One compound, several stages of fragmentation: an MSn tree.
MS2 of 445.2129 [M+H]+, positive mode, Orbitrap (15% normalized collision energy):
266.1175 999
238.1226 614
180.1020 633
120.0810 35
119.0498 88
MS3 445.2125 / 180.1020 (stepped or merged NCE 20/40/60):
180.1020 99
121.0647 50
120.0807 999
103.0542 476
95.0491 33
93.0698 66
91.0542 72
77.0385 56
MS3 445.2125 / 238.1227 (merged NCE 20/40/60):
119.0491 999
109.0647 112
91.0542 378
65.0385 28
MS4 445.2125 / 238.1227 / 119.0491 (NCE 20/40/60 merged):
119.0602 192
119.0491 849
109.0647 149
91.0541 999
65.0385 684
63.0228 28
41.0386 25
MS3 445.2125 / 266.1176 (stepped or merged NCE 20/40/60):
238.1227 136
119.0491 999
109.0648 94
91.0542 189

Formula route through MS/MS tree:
C27H29N2O4+, minus C17H15NO2 gives C10H14NO2+
C27H29N2O4+, minus C11H13NO3 gives C16H16NO+, minus C8H9N gives C8H7O+
C27H29N2O4+, minus C10H13NO2 gives C17H16NO2+
FORMULA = C27H28N2O4
SMILES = c1cccc(CC(NC(=O)C(Cc2ccccc2)NC(=O)c2ccc(C)cc2)C(=O)OC)c1
